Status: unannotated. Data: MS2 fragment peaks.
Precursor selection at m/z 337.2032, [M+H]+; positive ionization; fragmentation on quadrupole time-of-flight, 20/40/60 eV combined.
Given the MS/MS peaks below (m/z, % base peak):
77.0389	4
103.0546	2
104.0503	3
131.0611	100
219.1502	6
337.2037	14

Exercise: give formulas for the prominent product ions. 219.1502 C13H19N2O+, 131.0611 C8H7N2+, 104.0503 C7H6N+, 77.0389 C6H5+. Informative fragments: 77.0389 = phenyl. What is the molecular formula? C20H24N4O. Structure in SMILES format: C(=O)(Nc1cc(NCc2cccc3cn[nH]c23)ccc1C)C(C)(C)C. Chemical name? N-(5-{[(1H-indazol-7-yl)methyl]amino}-2-methylphenyl)-2,2-dimethylpropanamide.
